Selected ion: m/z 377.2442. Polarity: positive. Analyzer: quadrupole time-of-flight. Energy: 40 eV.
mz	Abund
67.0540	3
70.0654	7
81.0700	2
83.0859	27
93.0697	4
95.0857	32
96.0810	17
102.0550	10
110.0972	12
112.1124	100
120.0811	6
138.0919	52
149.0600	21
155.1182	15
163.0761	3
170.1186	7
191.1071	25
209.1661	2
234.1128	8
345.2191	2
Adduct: [M+H]+. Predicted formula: C21H32N2O4. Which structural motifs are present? methoxy, urea, benzene ring. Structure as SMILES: COC1(C)CCCN(C(=O)NCC(C)(C)c2ccc3c(c2)OCCO3)CC1.
